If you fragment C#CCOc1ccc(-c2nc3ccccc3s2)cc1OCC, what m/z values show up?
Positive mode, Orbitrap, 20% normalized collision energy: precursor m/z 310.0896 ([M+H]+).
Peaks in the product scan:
226.0690 0.03
241.0559 0.07
243.0351 0.03
253.0557 0.03
254.0638 0.09
256.0429 0.45
270.0589 0.08
271.0666 0.14
281.0509 0.26
282.0589 0.05
310.0900 1.00
